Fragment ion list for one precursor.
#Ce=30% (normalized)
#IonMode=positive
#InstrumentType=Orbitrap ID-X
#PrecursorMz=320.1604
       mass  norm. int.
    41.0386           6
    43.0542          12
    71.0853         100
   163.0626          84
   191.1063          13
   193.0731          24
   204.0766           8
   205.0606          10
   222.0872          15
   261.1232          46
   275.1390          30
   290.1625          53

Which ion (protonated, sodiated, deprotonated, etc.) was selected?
[M+H]+
Calculated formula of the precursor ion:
C16H22N3O4+
What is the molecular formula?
C16H21N3O4
Number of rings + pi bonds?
8
Candidate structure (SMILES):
CCC(CC)C(=O)Nc1nonc1-c1ccc(OC)c(OC)c1
